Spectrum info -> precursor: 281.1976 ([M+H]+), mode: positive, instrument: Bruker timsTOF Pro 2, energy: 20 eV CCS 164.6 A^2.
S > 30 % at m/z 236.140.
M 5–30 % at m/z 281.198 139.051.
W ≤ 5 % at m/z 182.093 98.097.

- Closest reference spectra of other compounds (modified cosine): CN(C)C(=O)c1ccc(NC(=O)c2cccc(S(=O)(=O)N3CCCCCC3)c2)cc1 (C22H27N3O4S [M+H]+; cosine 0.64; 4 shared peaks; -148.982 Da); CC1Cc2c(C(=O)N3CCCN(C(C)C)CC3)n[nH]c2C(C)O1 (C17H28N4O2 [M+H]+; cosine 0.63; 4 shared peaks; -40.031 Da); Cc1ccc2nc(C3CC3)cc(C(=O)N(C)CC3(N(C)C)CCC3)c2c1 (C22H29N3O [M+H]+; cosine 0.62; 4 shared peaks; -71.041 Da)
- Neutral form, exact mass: 280.1899
- Which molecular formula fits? C14H24N4O2
- Precursor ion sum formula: C14H25N4O2+
- Sum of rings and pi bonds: 5
- Which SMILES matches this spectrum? COc1cc(C(=O)N2CCCC(N(C)C)CC2)nn1C
